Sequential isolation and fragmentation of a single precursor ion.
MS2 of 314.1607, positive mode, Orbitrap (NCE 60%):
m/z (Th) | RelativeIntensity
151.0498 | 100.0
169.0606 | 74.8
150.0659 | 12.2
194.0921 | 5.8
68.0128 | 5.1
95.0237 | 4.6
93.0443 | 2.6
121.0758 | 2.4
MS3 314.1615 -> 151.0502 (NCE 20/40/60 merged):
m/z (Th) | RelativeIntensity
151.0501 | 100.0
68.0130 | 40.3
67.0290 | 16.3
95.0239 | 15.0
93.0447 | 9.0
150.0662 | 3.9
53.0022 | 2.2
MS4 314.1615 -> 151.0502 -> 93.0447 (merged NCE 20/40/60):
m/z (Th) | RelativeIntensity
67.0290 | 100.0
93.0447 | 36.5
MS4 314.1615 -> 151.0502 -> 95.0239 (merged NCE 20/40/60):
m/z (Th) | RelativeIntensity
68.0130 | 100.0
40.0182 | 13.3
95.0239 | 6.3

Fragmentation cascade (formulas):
C16H20N5O2+ -(C9H13N3)-> C7H7N2O2+ -(C2H2O2)-> C5H5N2+
C16H20N5O2+ -(C9H13N3)-> C7H7N2O2+ -(C3H4O)-> C4H3N2O+
Question: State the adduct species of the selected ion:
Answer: [M+H]+
Question: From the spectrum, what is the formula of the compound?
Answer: C16H19N5O2
Question: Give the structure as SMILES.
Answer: O=C(c1cc2n(n1)CCCO2)N1CCN(c2ccccn2)CC1
